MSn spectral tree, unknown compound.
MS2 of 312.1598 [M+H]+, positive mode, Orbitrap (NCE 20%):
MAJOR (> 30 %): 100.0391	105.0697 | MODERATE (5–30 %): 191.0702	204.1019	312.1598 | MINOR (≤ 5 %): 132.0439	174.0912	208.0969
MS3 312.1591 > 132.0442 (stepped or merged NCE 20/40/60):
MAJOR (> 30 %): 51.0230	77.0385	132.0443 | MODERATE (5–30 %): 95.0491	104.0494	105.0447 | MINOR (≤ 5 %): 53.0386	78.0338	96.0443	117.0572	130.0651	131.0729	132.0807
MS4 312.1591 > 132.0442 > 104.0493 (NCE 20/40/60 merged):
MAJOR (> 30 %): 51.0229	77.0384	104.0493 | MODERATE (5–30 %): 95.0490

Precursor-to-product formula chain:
C19H22NO3+ -(C11H16O2)-> C8H6NO+ -(CO)-> C7H6N+
Molecular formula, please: C19H21NO3. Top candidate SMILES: Cc1ccc(OC(=O)CCC(=O)NC(C)c2ccccc2)cc1.
